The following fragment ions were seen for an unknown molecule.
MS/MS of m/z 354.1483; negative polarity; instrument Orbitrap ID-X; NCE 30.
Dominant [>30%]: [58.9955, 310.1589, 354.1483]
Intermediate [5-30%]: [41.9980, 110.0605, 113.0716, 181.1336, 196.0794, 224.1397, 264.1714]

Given [M-H]-, one obtains M = 354.1483 + 1.0073 = 355.1556 Da.
Neutral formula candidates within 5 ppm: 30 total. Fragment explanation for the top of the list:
C10H26N7O3PS +0.1 ppm, 100%
C11H26ClN7O2S -0.4 ppm, 100%
C16H25N3O4S -2.8 ppm, 100%
Coverage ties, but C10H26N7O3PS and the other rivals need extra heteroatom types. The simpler C16H25N3O4S is right (-2.8 ppm; RDBE 6).
Identify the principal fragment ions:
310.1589 C15H24N3O2S-, loss of carbon dioxide (CO2)
264.1714 C14H22N3O2-, loss of C2H2O2S
224.1397 C11H18N3O2-, loss of C5H6O2S
196.0794 C10H14NOS-, loss of C6H10N2O3
181.1336 C10H17N2O-, loss of C6H7NO3S
58.9955 C2H3S-, loss of C14H21N3O4
41.9980 CNO-, loss of C15H24N2O3S; cyanate
Likely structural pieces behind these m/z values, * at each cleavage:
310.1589 *C1CC(NC(=O)C2CCN(C(=O)N3CCCC3)CC2)CS1
264.1714 *CC(C*)NC(=O)C1CCN(C(=O)N2CCCC2)CC1
224.1397 *NC(=O)C1CCN(C(=O)N2CCCC2)CC1
181.1336 *C1CCN(C(=O)N2CCCC2)CC1
Structure: O=C(NC1CSC(C(=O)O)C1)C1CCN(C(=O)N2CCCC2)CC1 (C16H25N3O4S).
